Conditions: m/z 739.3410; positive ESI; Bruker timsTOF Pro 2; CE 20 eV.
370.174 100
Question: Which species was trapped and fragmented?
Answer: [2M+H]+
Question: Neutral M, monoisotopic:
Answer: 369.1664
Question: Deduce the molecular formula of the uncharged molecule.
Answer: C18H22F3N3O2
Question: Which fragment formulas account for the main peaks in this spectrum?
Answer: 370.174 C18H23F3N3O2+
